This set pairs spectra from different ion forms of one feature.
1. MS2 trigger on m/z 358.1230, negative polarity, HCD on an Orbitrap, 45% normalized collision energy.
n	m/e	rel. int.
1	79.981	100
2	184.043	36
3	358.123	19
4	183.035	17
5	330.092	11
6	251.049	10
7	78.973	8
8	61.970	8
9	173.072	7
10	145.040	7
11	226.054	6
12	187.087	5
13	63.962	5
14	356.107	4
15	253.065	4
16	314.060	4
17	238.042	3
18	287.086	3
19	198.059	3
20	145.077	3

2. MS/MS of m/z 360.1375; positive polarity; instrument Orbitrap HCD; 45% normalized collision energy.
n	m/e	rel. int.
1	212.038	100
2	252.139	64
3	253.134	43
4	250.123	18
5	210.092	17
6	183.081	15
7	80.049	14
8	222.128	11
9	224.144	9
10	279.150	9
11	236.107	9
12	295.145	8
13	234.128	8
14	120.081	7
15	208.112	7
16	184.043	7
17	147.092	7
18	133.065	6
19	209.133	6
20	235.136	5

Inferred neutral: 359.1303 from 358.1230 as [M-H]-, 359.1302 from 360.1375 as [M+H]+
formula	C18H21N3O3S
fragments	from the [M-H]- precursor, 330.092 C16H16N3O3S-, 251.049 C11H11N2O3S-, 184.043 C8H10NO2S-, 183.035 C8H9NO2S-, 79.981 H2NO2S-
smiles	Cc1cc(S(N)(=O)=O)cc(C(=O)N2CCCC2c2ccncc2)c1C
